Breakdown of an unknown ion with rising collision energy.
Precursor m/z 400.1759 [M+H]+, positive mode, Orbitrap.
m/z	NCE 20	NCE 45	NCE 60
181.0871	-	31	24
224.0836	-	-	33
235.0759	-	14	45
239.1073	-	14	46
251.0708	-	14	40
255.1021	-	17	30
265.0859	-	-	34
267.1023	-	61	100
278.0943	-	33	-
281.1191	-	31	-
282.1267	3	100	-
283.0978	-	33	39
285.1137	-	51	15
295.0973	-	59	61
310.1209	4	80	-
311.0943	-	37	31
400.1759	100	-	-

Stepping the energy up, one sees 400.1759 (C22H26NO6+) lose its lead to 267.1023 (C17H15O3+).
Fragments	295.0973 C18H15O4+, 285.1137 C17H17O4+, 283.0978 C17H15O4+, 281.1191 C18H17O3+, 267.1023 C17H15O3+, 265.0859 C17H13O3+, 255.1021 C16H15O3+, 251.0708 C16H11O3+
Formula	C22H25NO6
Class	Hydrocarbon derivatives > Tropones
Smiles	O=C(C)NC1CCc2cc(OC)c(OC)c(OC)c2-c2ccc(OC)c(=O)cc21
Name	colchicine
Reported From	Colchicum autumnale, Colchicum speciosum and others
